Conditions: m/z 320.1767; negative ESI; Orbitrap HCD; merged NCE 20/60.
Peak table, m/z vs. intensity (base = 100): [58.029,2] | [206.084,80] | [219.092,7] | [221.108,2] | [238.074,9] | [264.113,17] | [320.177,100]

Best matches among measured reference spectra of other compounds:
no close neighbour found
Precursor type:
[M-H]-
Predicted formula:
C20H23N3O
Suggested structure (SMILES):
n1c(-c2ccccc2)[nH]c2cc(CCC(=O)NC(C)(C)C)ccc12
